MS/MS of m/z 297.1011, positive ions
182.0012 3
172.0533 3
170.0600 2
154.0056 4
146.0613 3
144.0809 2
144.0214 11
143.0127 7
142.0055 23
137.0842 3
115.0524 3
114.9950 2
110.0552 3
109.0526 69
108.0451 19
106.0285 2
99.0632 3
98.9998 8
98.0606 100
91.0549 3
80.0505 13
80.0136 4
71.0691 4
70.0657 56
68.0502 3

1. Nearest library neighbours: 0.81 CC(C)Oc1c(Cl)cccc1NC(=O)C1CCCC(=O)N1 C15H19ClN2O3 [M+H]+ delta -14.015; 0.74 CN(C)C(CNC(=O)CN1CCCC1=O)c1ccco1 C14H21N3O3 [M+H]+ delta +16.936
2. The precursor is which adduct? [M+H]+
3. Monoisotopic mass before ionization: 296.0928
4. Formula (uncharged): C14H17ClN2O3
5. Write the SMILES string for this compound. O(CC)c1ccc(NC(=O)C2CCCC(=O)N2)cc1Cl
6. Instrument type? Bruker timsTOF Pro 2
7. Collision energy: 60 eV
8. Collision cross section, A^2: 178.0
